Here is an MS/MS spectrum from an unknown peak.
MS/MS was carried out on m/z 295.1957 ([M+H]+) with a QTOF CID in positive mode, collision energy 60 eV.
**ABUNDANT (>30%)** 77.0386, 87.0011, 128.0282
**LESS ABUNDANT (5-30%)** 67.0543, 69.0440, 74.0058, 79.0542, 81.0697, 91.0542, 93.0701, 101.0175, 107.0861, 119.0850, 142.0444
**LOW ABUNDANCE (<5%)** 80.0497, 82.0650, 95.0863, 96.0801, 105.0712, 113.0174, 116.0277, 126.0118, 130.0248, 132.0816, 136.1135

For [M+H]+ the neutral molecule weighs 295.1957 - 1.0073 = 294.1884.
With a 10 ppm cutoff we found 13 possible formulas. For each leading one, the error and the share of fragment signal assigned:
C15H26N4S +2.1 ppm, 99%
C13H28FN2O2P +4.0 ppm, 64%
C12H24F2N4O2 +5.7 ppm, 42%
C17H27ClN2 +7.3 ppm, 57%
Consensus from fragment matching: C15H26N4S (+2.1 ppm error, RDBE 5).
Breaking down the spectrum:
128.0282 C4H6N3S+, loss of C11H21N
91.0542 C7H7+, loss of C8H20N4S
87.0011 C2H3N2S+, loss of C13H24N2
79.0542 C6H7+, loss of C9H20N4S
77.0386 C6H5+, loss of C9H22N4S
Best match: Cc1nsc(N2CCC3(CCC(N(C)C)CC3)CC2)n1 [C15H26N4S]
Some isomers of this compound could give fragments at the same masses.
